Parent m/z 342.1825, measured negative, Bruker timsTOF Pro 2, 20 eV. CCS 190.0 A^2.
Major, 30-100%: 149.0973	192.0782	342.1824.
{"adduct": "[M-H]-", "neutral_mass": "343.1896", "formula": "C19H25N3O3", "precursor_ion": "C19H24N3O3-", "groups": "amide; benzene ring", "name": "N-[2-(3-tert-butylphenoxy)ethyl]-5,6-dimethyl-3-oxo-2,3-dihydropyridazine-4-carboxamide", "smiles": "Cc1n[nH]c(=O)c(C(=O)NCCOc2cccc(C(C)(C)C)c2)c1C"}
